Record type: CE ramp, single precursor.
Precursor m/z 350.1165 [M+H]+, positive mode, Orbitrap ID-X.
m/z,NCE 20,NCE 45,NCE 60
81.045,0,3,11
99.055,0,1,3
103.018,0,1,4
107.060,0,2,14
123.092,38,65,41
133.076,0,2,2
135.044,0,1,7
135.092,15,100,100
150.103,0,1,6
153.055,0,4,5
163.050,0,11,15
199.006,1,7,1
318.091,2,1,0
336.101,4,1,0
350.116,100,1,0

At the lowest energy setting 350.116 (C16H20N3O4S+) is the base peak; at the highest, 135.092 (C8H11N2+) is.
Assign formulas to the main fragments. 135.092 C8H11N2+; 123.092 C7H11N2+; 107.060 C6H7N2+; 81.045 C4H5N2+. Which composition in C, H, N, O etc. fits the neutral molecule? C16H19N3O4S. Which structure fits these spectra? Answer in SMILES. COC(=O)c1ccc(S(=O)(=O)NCc2cnn3c2CCCC3)cc1.
